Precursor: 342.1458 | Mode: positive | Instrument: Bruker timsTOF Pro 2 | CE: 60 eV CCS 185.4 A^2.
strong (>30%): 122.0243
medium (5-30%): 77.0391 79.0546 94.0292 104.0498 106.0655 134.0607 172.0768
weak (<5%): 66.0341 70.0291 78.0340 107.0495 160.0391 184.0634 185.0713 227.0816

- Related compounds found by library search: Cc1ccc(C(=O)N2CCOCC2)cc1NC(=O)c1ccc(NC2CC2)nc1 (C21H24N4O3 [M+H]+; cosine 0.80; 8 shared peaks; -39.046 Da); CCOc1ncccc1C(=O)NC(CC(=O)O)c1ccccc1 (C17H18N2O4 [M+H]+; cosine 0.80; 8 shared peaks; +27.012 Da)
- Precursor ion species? [M+H]+
- Which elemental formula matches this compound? C18H19N3O4
- Ion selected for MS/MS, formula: C18H20N3O4+
- Fragment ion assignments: 122.0243 C6H4NO2+, 106.0655 C7H8N+, 94.0292 C5H4NO+
- Proposed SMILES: Cc1c(NC(=O)c2ccc(O)nc2)cccc1C(=O)N1CCOCC1
